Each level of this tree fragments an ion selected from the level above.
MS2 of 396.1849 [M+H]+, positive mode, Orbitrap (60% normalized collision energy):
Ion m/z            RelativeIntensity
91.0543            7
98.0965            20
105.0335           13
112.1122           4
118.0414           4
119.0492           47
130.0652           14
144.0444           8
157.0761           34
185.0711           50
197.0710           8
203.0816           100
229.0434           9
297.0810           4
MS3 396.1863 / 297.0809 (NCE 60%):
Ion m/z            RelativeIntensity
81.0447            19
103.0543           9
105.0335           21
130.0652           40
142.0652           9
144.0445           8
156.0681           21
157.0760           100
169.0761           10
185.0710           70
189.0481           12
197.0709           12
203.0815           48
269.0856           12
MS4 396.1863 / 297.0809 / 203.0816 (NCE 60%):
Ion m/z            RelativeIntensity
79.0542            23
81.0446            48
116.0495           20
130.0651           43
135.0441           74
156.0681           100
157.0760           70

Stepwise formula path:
C21H26N5OS+, minus C6H13N gives C15H13N4OS+
FORMULA	C21H25N5OS
SMILES	CC1CCCN(Cc2csc(NC(=O)c3cccc(Cn4ccnc4)c3)n2)C1
